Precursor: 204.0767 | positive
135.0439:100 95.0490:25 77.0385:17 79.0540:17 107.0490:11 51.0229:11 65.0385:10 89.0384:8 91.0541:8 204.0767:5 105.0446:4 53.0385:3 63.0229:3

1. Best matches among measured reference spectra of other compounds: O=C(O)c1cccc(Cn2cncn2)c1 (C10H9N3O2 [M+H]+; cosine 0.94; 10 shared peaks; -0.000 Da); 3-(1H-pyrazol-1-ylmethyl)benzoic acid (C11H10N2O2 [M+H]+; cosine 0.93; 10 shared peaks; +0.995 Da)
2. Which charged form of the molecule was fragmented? [M+H]+
3. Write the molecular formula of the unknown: C10H9N3O2
4. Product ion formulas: 135.0439 C8H7O2+, 107.0490 C7H7O+, 95.0490 C6H7O+, 79.0540 C6H7+, 77.0385 C6H5+
5. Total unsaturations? 8
6. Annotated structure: c1(C(=O)O)cccc(Cn2ccnn2)c1
7. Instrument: Orbitrap ID-X, MSn scans merged into one pseudo-MS2
8. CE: stepped or merged NCE 20/30/40/60
